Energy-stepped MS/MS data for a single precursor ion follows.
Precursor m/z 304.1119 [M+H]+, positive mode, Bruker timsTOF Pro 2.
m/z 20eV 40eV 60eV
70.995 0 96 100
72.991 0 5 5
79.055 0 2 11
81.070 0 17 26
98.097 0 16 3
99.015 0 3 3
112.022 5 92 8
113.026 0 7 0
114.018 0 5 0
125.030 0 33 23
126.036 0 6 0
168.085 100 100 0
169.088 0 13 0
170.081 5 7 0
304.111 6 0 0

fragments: 168.085 C9H14NS+; 125.030 C6H7NS+; 112.022 C5H6NS+
formula: C15H17N3O2S
smiles: CC(C)CCc1nc(Cn2c(=O)oc3cccnc32)cs1
